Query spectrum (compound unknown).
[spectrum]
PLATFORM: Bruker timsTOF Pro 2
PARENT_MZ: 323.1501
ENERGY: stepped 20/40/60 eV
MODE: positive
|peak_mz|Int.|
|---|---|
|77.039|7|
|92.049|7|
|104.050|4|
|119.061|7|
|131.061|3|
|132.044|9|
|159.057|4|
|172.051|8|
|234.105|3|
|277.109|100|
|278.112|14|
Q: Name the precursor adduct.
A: [M+H]+
Q: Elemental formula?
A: C18H18N4O2
Q: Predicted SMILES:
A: CCOCc1cccc(NC(=O)c2ncn(-c3ccccc3)n2)c1
